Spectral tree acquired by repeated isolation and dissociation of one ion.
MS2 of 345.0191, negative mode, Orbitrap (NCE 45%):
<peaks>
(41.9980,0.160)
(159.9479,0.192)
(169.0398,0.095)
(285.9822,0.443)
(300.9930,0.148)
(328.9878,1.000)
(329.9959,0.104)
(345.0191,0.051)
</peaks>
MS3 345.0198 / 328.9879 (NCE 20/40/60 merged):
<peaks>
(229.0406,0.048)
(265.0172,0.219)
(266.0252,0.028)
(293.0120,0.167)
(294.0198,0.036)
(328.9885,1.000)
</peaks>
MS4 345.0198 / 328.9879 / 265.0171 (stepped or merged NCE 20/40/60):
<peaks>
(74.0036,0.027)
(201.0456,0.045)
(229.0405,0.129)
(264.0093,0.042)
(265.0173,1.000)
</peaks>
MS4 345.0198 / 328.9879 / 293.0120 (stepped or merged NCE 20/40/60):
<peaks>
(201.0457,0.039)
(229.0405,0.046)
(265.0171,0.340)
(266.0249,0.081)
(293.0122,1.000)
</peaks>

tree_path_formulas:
C17H11Cl2N2O2-, minus CH4 gives C16H7Cl2N2O2-, minus CHClO gives C15H6ClN2O-
C17H11Cl2N2O2-, minus CH4 gives C16H7Cl2N2O2-, minus ClH gives C16H6ClN2O2-
{"adduct": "[M-H]-", "formula": "C17H12Cl2N2O2", "smiles": "c1(Cl)cc(C(=O)Nc2cccc3ncccc23)cc(Cl)c1OC", "name": "3,5-dichloro-4-methoxy-N-(5-quinolinyl)benzamide"}
